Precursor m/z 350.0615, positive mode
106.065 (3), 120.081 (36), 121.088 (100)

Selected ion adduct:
[M+H]+
Monoisotopic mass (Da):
349.0555
Which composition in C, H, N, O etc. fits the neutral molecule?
C15H15N3O3S2
Exercise: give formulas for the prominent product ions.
121.088 C8H11N+, 120.081 C8H10N+
Elucidated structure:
Cc1cccc(N(C)S(=O)(=O)c2ccsc2-c2nc(C)no2)c1
MS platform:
Orbitrap ID-X
Energy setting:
NCE 60
